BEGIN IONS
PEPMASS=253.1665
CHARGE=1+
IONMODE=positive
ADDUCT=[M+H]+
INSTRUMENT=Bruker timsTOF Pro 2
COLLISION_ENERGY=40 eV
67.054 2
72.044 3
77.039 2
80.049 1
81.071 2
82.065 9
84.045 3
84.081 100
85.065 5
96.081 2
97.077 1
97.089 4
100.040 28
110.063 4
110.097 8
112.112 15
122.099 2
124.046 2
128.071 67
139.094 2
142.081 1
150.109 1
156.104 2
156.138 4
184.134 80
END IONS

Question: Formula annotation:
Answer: C12H20N4O2
Question: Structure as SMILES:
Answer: CCOC1CCN(C(=O)CCn2ccnn2)CC1
